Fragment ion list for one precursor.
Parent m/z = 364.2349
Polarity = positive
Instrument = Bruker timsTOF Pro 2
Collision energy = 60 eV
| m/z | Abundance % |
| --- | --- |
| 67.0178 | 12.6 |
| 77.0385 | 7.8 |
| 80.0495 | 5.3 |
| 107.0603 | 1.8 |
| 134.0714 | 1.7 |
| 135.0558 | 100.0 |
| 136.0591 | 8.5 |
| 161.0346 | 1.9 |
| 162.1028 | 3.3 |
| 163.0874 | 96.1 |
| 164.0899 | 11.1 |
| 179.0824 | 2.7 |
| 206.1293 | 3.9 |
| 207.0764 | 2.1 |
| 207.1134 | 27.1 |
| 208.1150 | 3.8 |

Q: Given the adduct [M+H]+, what is the neutral mass? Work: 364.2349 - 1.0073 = 363.2276 Da.
Within 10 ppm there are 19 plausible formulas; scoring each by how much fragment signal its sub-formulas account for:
C18H29N5O3 +1.6 ppm, 99%
C16H31F2N5S +2.2 ppm, 86%
C18H32ClF2N3 +6.4 ppm, 76%
C23H29N3O -9.5 ppm, 80%
Since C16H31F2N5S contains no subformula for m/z 207.1134, and C18H29N5O3 yields C11H15N2O2+, the latter is preferred.
Result: C18H29N5O3 explains the most MS/MS signal at +1.6 ppm, RDBE 7.
My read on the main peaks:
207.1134 C11H15N2O2+, loss of C7H15N3O
206.1293 C11H16N3O+, loss of C7H14N2O2
163.0874 C9H11N2O+, loss of C9H19N3O2
162.1028 C9H12N3+, loss of C9H18N2O3
135.0558 C7H7N2O+, loss of C11H23N3O2
80.0495 C5H6N+, loss of C13H24N4O3
67.0178 C4H3O+, loss of C14H27N5O2
The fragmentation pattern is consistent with CCn1nc(C(=O)N2CCN(CC(=O)NC)CC2)c2c1C(C)OC(C)C2, formula C18H29N5O3.
